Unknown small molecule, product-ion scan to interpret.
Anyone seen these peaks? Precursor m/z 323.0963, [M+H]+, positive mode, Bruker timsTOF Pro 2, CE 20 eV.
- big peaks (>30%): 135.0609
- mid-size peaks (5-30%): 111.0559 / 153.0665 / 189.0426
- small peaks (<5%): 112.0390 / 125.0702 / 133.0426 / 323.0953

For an [M+H]+ ion, the uncharged species has mass 323.0963 - 1.0073 = 322.0890 Da.
Taking C16H16ClFN2O2 from the 70 candidates at 10 ppm (+1.8 ppm error, RDBE 9).
Key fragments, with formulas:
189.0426 C7H10ClN2O2+, loss of C9H7F
153.0665 C7H9N2O2+, loss of C9H8ClF
135.0609 C9H8F+, loss of C7H9ClN2O2
The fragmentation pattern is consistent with Cc1noc(Cl)c1CCC(=O)NC1CCc2cc(F)ccc21, formula C16H16ClFN2O2.
